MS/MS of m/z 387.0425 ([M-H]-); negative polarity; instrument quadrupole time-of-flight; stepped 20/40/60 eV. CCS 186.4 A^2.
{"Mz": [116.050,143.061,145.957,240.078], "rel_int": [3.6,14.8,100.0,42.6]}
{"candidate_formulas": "C11H14Cl2N10S (-0.7 ppm), C18H14Cl2N4O2 (+1.0 ppm), C13H22Cl2F4S2 (+5.6 ppm), C11H19Cl2N4O5P (+7.1 ppm), C9H14F6N4O2S2 (+9.1 ppm); 227 CHNOPSFCl formulas within 10 ppm", "formula": "C18H14Cl2N4O2", "rdbe": "13", "groups": "amide; lactam; nitrile; benzene ring; pyridine; aryl chloride", "smiles": "N#Cc1ccc(CN2CCC(NC(=O)c3c(Cl)cncc3Cl)C2=O)cc1"}
